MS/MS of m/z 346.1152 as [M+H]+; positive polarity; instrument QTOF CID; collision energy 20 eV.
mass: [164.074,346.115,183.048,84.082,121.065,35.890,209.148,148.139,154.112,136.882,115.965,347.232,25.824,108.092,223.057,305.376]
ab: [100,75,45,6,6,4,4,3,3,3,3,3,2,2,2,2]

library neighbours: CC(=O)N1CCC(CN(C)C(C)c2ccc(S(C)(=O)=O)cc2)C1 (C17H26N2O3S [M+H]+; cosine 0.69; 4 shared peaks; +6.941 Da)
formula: C15H23NO4S2
fragments: 183.048 C9H11O2S+, 164.074 C6H14NO2S+, 84.082 C5H10N+
rdbe: 5
smiles: CC(c1ccc(S(C)(=O)=O)cc1)N1CCCC(S(C)(=O)=O)C1
